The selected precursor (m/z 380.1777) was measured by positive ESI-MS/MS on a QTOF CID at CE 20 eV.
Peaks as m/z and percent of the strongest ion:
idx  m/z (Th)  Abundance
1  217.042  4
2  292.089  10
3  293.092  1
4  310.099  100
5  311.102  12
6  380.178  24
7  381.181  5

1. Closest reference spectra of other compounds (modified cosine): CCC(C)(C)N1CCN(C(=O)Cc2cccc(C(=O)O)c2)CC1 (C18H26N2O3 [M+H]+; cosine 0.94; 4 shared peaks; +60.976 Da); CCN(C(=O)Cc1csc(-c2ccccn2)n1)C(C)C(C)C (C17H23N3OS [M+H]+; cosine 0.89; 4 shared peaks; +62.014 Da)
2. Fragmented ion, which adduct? [M+H]+
3. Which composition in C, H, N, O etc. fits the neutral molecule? C22H22FN3O2
4. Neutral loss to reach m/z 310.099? C5H10
5. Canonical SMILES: CC(C)C(C)N(C(=O)c1nn(-c2ccc(F)cc2)ccc1=O)c1ccccc1
